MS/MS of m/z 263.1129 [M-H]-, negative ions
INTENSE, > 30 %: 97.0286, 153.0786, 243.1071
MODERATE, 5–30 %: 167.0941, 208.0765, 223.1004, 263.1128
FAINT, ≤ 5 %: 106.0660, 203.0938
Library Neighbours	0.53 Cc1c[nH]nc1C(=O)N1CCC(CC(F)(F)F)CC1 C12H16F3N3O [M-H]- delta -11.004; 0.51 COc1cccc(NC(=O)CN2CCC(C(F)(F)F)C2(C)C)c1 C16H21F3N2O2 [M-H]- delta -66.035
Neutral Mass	264.1198
Candidate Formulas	C10H15F3N4O (+1.4 ppm), C7H16F4N4O2 (-2.9 ppm), C15H20O2S (+6.7 ppm), C12H16N4O3 (-7.8 ppm); 14 CHNOPSFCl formulas within 10 ppm
Formula	C10H15F3N4O
Neutral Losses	FH (hydrogen fluoride) to 243.1071
Groups	tertiary amine, pyrrolidine, trifluoromethyl
Smiles	CC1(C)C(C(F)(F)F)CCN1Cc1nc(=O)[nH][nH]1
Name	5-{[2,2-dimethyl-3-(trifluoromethyl)pyrrolidin-1-yl]methyl}-2,3-dihydro-1H-1,2,4-triazol-3-one
Instrument	Bruker timsTOF Pro 2
Collision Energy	40 eV
Ccs	155.0
